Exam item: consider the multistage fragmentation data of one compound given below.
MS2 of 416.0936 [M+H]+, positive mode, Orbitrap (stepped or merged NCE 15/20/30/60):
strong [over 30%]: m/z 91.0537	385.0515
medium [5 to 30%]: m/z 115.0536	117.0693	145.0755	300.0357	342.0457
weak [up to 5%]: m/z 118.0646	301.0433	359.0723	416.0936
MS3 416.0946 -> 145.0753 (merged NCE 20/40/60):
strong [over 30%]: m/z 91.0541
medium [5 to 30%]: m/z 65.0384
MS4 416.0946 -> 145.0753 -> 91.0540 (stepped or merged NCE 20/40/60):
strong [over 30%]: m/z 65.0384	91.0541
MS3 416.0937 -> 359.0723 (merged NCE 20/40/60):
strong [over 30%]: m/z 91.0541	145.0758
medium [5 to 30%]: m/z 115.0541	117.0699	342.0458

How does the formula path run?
C19H19ClN5O2S+ -(C2H3NO)-> C17H16ClN4OS+
Formula:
C19H18ClN5O2S
What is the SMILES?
CNC(=O)NC(=O)CSc1nnc(Cc2ccccc2)n1-c1ccc(Cl)cc1
